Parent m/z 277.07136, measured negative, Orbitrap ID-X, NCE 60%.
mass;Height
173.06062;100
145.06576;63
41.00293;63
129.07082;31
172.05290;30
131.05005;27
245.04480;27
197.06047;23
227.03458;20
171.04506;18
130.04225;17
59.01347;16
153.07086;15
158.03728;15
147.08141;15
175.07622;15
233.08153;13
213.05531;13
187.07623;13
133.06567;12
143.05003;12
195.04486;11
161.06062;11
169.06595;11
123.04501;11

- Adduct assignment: [M-H]-
- Chemical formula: C14H14O6
- Note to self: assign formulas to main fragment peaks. 173.06062 C11H9O2-, 145.06576 C10H9O-, 41.00293 C2HO-
- rdbe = 8
- Biosynthetic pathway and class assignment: Shikimates and Phenylpropanoids / Coumarins
- Translate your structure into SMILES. CC12CC(O)C(O)C=C1c1cc(O)cc(O)c1C(=O)O2
- Occurs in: Alternaria alternata
